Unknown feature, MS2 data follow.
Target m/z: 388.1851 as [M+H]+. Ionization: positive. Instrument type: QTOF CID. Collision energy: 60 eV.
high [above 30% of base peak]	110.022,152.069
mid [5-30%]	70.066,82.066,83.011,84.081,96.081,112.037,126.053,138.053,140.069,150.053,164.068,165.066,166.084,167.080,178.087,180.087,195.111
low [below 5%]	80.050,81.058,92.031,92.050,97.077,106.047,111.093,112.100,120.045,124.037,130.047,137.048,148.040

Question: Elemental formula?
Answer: C18H24F3N3O3
Question: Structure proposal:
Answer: O=C(CN1CCCN(CC(F)(F)F)CC1)Nc1ccc2c(c1)OCCCO2
